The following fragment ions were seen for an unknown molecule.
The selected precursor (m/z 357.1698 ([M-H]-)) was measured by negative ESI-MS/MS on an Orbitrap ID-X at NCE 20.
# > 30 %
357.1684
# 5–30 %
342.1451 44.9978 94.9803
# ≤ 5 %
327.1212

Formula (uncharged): C21H26O5
Give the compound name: Myricanol
Putative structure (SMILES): COc1c2cc(c(O)c1OC)CCCCC(O)CCc1ccc(O)c-2c1
